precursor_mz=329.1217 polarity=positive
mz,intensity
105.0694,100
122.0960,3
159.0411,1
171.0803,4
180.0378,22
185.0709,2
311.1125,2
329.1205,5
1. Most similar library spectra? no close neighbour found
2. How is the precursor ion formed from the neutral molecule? [M+H]+
3. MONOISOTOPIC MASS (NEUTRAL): 328.1147
4. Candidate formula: C14H15F3N4O2
5. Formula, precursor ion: C14H16F3N4O2+
6. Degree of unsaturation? 8
7. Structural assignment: Cn1c(C(F)(F)F)nn(CC(=O)NCCc2ccccc2)c1=O
8. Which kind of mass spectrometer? Orbitrap ID-X
9. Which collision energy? 30% (normalized)
